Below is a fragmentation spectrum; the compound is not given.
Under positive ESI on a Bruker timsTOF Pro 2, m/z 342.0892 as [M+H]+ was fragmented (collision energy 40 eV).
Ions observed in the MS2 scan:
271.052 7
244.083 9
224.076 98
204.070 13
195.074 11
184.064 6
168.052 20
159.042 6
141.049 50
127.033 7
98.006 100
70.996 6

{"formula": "C15H14F3N3OS", "smiles": "O=C1NCCN(Cc2cscn2)C1c1ccccc1C(F)(F)F"}
